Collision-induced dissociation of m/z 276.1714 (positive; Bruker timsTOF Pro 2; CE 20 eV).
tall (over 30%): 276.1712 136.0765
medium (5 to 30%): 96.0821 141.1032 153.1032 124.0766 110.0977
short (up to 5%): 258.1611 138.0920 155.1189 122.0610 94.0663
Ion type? [M+H]+. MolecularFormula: C15H21N3O2. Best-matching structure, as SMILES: COc1cc(CCNC(=O)C23CCC2CNC3)ccn1.
